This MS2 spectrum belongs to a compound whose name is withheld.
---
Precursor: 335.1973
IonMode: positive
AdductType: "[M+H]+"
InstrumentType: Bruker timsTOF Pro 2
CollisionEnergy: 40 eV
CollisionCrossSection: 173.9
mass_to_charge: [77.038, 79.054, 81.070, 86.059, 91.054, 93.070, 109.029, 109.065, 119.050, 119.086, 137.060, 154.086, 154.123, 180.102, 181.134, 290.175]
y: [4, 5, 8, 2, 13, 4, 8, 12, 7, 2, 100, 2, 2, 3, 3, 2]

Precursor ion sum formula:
C18H27N2O4+
Main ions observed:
137.060 C8H9O2+, 109.065 C7H9O+, 91.054 C7H7+
Lost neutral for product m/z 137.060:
C10H18N2O2
Elemental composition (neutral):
C18H26N2O4
Can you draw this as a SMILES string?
CC(C)c1ccoc1C(=O)N1CCC(C2CCC(C(N)=O)O2)CC1
What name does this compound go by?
(2R,5S)-5-{1-[3-(propan-2-yl)furan-2-carbonyl]piperidin-4-yl}oxolane-2-carboxamide
